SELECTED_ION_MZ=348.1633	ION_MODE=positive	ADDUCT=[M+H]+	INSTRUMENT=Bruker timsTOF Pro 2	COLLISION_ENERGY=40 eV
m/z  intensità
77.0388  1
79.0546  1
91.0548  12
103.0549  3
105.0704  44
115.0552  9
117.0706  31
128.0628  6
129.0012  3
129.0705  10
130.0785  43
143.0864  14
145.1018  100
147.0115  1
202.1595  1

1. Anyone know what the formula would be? C19H25NO3S
2. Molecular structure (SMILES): Cc1ccccc1C1CC(N(C(=O)C2CCS(=O)(=O)C2)C2CC2)C1
